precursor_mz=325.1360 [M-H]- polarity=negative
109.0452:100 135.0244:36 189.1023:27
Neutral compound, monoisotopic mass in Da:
326.1431
Molecular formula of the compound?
C19H19FN2O2
What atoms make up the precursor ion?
C19H18FN2O2-
Functional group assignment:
amide, lactam, benzene ring, aryl fluoride
What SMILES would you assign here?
c1(NC(=O)Cc2ccc(F)cc2)ccc(C)c(N2CCCC2=O)c1
Which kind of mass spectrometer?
Orbitrap ID-X
Collision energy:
NCE 60%
